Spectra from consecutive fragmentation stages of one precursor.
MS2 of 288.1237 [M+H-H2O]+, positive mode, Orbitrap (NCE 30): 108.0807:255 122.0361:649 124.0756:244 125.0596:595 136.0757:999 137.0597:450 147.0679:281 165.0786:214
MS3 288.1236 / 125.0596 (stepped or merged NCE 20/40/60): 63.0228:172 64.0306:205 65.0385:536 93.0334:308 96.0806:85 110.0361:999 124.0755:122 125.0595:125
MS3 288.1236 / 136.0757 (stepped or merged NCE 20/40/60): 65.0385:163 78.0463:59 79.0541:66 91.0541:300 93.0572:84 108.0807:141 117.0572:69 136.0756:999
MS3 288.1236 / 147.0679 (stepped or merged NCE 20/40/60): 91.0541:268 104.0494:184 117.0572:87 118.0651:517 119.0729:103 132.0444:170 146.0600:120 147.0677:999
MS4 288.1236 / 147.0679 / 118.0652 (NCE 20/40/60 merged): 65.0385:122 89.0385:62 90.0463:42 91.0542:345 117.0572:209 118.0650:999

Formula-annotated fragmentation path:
C16H18NO4+, minus C9H9NO2 gives C7H9O2+
C16H18NO4+, minus C8H8O3 gives C8H10NO+
C16H18NO4+, minus C7H9O3 gives C9H9NO+, minus CHO gives C8H8N+
Question: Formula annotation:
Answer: C16H19NO5
Question: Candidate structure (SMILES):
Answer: COc1ccccc1OCC(=O)NCC(C)(O)c1ccco1
